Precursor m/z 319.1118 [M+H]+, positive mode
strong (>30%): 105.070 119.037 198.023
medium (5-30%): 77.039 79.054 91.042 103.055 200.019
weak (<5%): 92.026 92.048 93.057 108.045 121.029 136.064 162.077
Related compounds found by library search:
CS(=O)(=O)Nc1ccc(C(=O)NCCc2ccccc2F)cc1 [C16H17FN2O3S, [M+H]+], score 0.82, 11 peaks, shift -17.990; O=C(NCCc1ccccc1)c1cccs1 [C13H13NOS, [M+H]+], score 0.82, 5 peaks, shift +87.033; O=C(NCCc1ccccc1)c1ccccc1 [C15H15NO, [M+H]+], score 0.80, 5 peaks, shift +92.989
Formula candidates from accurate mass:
C16H18N2O3S (+2.2 ppm), C19H14F4 (+4.3 ppm), C16H18F4S (-6.3 ppm); 66 CHNOPSFCl formulas within 10 ppm
Which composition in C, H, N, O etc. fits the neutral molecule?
C16H18N2O3S
Annotation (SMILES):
CS(=O)(=O)Nc1ccc(C(=O)NCCc2ccccc2)cc1
Instrument:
Bruker timsTOF Pro 2
Which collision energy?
40 eV
Collision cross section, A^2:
178.7
